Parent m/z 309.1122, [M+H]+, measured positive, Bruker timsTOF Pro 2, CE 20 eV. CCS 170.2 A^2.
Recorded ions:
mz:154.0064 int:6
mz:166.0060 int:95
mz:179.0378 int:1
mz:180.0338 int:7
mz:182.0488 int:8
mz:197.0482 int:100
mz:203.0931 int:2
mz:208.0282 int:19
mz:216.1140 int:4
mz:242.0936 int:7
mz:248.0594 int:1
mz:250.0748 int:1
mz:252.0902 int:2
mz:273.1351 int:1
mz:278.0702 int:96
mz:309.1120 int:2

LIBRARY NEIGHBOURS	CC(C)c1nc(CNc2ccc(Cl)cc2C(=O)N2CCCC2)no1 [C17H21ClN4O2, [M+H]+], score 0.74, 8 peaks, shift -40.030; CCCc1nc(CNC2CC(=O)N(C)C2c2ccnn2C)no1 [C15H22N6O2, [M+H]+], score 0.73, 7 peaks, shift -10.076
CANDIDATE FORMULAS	C14H17ClN4O2 (+3.0 ppm), C7H19F3N6S2 (-5.0 ppm), C8H17F4N4O2P (+7.8 ppm), C11H21ClN4O2S (-8.0 ppm), C11H18ClF5N2 (-9.6 ppm); 52 CHNOPSFCl formulas within 10 ppm
FORMULA	C14H17ClN4O2
FRAGMENTS	278.0702 C13H13ClN3O2+; 216.1140 C12H14N3O+; 208.0282 C9H7ClN3O+; 197.0482 C9H10ClN2O+; 182.0488 C8H9ClN3+; 180.0338 C8H7ClN3+; 166.0060 C8H5ClNO+; 154.0064 C7H5ClNO+
NAME	4-chloro-N-methyl-2-({[5-(propan-2-yl)-1,2,4-oxadiazol-3-yl]methyl}amino)benzamide
SMILES	O=C(NC)c1ccc(Cl)cc1NCc1noc(C(C)C)n1
